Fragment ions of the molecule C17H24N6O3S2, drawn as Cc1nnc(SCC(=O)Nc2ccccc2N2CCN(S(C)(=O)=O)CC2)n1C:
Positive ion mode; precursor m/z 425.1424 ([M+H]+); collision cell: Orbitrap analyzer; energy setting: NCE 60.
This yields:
m/e | Intensity | label
:--- | :--- | :---
189.1256 | 113 | C11H15N3+
188.1179 | 119 | C11H14N3+
175.0862 | 206 | C10H11N2O+
174.1023 | 103 | C10H12N3+
173.0705 | 83 | 
170.0378 | 844 | C6H8N3OS+
161.0704 | 361 | C9H9N2O+
150.0579 | 104 | C5H12NO2S+
147.0913 | 287 | C9H11N2+
142.0429 | 581 | C5H8N3S+
133.0756 | 151 | C8H9N2+
119.0725 | 95 | C8H9N+
119.0600 | 80 | C7H7N2+
72.0804 | 445 | C4H10N+
69.0443 | 1000 | 
42.0337 | 178 | C2H4N+
